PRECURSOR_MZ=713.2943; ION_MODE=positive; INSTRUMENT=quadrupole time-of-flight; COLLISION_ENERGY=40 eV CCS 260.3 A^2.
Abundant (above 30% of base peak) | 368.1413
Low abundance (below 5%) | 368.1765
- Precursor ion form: [2M+Na]+
- Mass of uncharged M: 345.1511
- What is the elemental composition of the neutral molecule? C18H23N3O2S
- Rings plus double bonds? 9
